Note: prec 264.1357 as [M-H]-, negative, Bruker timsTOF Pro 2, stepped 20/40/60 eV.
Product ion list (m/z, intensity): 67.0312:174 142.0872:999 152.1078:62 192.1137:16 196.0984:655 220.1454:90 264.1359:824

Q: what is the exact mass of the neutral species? 265.1426. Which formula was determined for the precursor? C13H18N3O3-. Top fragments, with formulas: 220.1454 C12H18N3O-; 196.0984 C10H14NO3-; 152.1078 C9H14NO-; 142.0872 C7H12NO2-; 67.0312 C3H3N2-. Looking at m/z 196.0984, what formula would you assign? C10H14NO3-. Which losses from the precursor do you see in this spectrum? CO2 (carbon dioxide) to 220.1454. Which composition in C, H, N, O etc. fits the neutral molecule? C13H19N3O3. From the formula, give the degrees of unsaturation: 6. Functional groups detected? carboxylic acid; amide; piperidine; pyrazole. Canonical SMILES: CC1CC(C(=O)O)CCN1C(=O)CCn1cccn1.
